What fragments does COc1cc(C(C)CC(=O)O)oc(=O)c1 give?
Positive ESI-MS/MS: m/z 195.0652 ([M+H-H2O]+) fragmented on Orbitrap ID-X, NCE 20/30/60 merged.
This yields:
m/z	I
69.0332	18
97.0646	20
107.0488	9
111.0438	12
125.0231	32
125.0594	100
167.0703	10
195.0655	10
